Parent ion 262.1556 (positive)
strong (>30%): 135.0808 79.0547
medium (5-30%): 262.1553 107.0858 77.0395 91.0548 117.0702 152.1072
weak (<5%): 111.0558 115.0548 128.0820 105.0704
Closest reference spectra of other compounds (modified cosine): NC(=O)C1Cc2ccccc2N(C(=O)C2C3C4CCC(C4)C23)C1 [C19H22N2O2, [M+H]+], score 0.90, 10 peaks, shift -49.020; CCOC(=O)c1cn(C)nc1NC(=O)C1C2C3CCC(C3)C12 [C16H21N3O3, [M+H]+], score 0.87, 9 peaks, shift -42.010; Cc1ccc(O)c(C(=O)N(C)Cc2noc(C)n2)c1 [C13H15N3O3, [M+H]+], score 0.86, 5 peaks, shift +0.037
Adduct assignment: [M+H]+
Which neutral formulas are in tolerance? C7H19N9S (-0.3 ppm), C11H20FN3O3 (-2.1 ppm), C14H19N3O2 (+2.3 ppm), C12H24NO3P (-4.0 ppm), C9H20ClN7 (+5.6 ppm); 8 CHNOPSFCl formulas within 10 ppm
What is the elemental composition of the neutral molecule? C14H19N3O2
Ion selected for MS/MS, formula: C14H20N3O2+
Interpreted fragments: 135.0808 C9H11O+, 107.0858 C8H11+, 79.0547 C6H7+
Annotated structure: Cc1noc(CCNC(=O)C2C3C4CCC(C4)C23)n1
MS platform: Bruker timsTOF Pro 2
Collision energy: stepped 20/40/60 eV
